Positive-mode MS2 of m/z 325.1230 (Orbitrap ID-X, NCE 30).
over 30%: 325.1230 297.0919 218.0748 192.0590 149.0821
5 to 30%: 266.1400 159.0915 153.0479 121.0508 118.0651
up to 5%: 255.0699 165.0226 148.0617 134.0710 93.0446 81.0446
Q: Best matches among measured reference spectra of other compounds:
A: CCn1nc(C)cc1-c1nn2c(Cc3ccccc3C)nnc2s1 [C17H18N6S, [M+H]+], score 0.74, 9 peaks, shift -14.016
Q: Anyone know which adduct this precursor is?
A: [M+H]+
Q: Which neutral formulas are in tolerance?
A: C16H16N6S (0.0 ppm), C13H25O5PS (-1.0 ppm), C13H17FN6OS (-3.5 ppm); 30 CHNOPSFCl formulas within 5 ppm
Q: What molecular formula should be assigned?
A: C16H16N6S
Q: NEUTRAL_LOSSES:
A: C2H4 (ethylene) to 297.0919
Q: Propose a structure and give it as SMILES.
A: CCn1nc(C)cc1-c1nn2c(-c3ccc(C)cc3)nnc2s1
Q: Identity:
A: 6-(1-ethyl-3-methyl-1H-pyrazol-5-yl)-3-(4-methylphenyl)[1,2,4]triazolo[3,4-b][1,3,4]thiadiazole
